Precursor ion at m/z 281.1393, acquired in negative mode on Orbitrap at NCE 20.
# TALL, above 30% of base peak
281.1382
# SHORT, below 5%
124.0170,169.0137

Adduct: [M-H]-
Neutral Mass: 282.1467
Candidate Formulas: C15H22O5 (-0.5 ppm), C11H18F4N4 (-0.6 ppm), C8H22N6O3S (-3.0 ppm), C16H23FOS (+4.3 ppm), C12H23FO6 (-4.6 ppm); 11 CHNOPSFCl formulas within 5 ppm
Formula: C15H22O5
Name: Octyl gallate
Smiles: c1(C(=O)OCCCCCCCC)cc(O)c(O)c(O)c1
